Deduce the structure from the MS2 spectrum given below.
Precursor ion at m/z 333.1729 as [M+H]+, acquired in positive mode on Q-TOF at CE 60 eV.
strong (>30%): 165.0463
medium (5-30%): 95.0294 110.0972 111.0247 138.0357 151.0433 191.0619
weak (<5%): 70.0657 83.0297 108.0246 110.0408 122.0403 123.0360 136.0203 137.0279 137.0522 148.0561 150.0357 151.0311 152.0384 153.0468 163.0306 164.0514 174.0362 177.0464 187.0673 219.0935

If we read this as [M+H]+, the neutral should be 333.1729 - 1.0073 = 332.1656 Da.
Against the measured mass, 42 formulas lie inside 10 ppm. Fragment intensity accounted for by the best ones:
C10H21FN10S +0.3 ppm, 88%
C18H25N2O2P +0.8 ppm, 89%
C17H21FN4O2 +2.3 ppm, 100%
C20H20N4O +5.8 ppm, 91%
C10H18F2N10O +7.0 ppm, 84%
With C17H21FN4O2, the peak at m/z 108.0246 becomes C6H3FN+; with C20H20N4O it stays unassigned.
The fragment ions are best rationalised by C17H21FN4O2 (delta +2.3 ppm, RDBE 9).
Explaining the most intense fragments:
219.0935 C12H12FN2O+, loss of C5H10N2O
191.0619 C10H8FN2O+, loss of C7H14N2O
165.0463 C8H6FN2O+, loss of C9H16N2O
163.0306 C8H4FN2O+, loss of C9H18N2O
153.0468 C7H6FN2O+, loss of C10H16N2O
138.0357 C7H5FNO+, loss of C10H17N3O
110.0972 C7H12N+, loss of C10H10FN3O2
Identity: 1-[1-(5-fluoro-1,3-benzoxazol-2-yl)piperidin-4-yl]pyrrolidine-2-carboxamide, C17H21FN4O2, structure NC(=O)C1CCCN1C1CCN(c2nc3cc(F)ccc3o2)CC1.
Chiral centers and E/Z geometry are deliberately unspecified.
